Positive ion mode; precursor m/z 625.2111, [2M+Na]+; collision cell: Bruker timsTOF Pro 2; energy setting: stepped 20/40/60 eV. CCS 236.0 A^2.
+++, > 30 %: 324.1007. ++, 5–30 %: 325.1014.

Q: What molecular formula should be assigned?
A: C17H16FNO3
Q: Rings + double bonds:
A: 10
Q: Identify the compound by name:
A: N-[(5-fluoro-2-methoxyphenyl)methyl]-2,3-dihydro-1-benzofuran-3-carboxamide
Q: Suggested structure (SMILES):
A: COc1ccc(F)cc1CNC(=O)C1COc2ccccc21
